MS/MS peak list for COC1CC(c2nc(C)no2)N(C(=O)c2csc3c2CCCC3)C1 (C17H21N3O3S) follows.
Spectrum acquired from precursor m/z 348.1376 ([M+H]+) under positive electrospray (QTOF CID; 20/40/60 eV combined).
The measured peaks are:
strong (>30%): 165.037
medium (5-30%): 167.034 137.042 103.055 97.011
weak (<5%): 348.138 135.027 91.055
Ion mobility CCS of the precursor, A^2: 180.1
